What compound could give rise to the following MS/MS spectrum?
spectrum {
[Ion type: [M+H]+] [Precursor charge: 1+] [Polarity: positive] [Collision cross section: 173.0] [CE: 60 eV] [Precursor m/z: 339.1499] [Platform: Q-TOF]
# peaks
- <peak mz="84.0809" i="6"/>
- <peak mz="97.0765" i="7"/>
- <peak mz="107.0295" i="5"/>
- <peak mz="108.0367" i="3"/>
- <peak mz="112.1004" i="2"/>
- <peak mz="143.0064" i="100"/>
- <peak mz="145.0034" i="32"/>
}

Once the [M+H]+ adduct is accounted for, M = 339.1499 - 1.0073 = 338.1426 Da.
10 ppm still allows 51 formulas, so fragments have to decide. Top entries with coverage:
C15H20ClFN6 +1.3 ppm, 100%
C15H19F5N2O +2.6 ppm, 100%
C13H19FN8S -3.3 ppm, 100%
C15H22F4N2S -4.0 ppm, 100%
C17H20F2N2O3 -4.7 ppm, 100%
Fragment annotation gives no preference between C15H20ClFN6 and C15H19F5N2O; C15H20ClFN6 is the formula (+1.3 ppm, RDBE 8).
Major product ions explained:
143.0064 C7H5ClF+, loss of C8H16N6
107.0295 C7H4F+, loss of C8H17ClN6
97.0765 C5H9N2+, loss of C10H12ClFN4
84.0809 C5H10N+, loss of C10H11ClFN5
For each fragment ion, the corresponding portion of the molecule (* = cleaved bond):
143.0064 *Cc1ccc(F)cc1Cl
107.0295 *Cc1ccc(F)cc1*
97.0765 *CN1CCN(*)CC1
The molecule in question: 1-[(2-chloro-4-fluorophenyl)methyl]-4-[1-(1-methyl-1H-1,2,3,4-tetrazol-5-yl)ethyl]piperazine (C15H20ClFN6), SMILES c1cc(CN2CCN(C(C)c3nnnn3C)CC2)c(Cl)cc1F.
